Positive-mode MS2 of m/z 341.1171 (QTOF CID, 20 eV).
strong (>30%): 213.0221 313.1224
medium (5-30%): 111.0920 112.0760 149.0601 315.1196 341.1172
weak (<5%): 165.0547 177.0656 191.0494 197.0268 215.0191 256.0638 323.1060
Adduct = [M+H]+
Candidate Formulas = C15H20N2O5S (+1.6 ppm), C9H18F5N4O2P (+3.1 ppm), C12H18F6O4 (-3.2 ppm), C13H19F3N2O3S (+8.7 ppm); 83 CHNOPSFCl formulas within 10 ppm
Formula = C15H20N2O5S
Fragments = 313.1224 C14H21N2O4S+, 256.0638 C11H14NO4S+, 213.0221 C9H9O4S+, 149.0601 C9H9O2+, 112.0760 C6H10NO+, 111.0920 C6H11N2+
Smiles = CC1(C)C(=O)NCCN1S(=O)(=O)c1ccc2c(c1)OCCCO2
